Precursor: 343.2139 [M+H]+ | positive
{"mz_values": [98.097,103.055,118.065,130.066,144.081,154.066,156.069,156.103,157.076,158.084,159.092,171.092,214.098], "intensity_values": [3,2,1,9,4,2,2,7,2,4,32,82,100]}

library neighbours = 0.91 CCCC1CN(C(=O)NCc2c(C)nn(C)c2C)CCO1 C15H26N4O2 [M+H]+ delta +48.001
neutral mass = 342.2056
candidate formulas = C14H29F3N4S (+0.4 ppm), C12H26N10S (+1.1 ppm), C11H28ClFN8O (+2.2 ppm), C19H26N4O2 (+3.1 ppm); 32 CHNOPSFCl formulas within 10 ppm
formula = C19H26N4O2
fragments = 214.098 C12H12N3O+, 171.092 C11H11N2+, 159.092 C10H11N2+, 158.084 C10H10N2+, 156.103 C8H14NO2+
smiles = COC1CN(C(=O)NCc2cn(-c3ccccc3)nc2C)CCC1C
instrument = Bruker timsTOF Pro 2
collision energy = 40 eV
ccs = 188.3
